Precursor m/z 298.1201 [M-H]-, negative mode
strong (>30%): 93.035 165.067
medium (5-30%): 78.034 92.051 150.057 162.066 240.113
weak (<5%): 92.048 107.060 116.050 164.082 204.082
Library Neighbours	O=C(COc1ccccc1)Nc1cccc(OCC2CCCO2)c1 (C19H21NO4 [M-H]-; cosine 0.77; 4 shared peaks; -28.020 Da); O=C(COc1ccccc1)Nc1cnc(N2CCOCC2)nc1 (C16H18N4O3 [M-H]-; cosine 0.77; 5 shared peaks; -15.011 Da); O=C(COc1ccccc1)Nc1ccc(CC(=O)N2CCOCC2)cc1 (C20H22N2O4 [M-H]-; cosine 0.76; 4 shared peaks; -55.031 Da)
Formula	C16H17N3O3
Precursor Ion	C16H16N3O3-
Rdbe	10
Smiles	C(NC(=O)CNC(=O)COc1ccccc1)c1cccnc1
Instrument	Bruker timsTOF Pro 2
Collision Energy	20/40/60 eV combined
Ccs	170.3
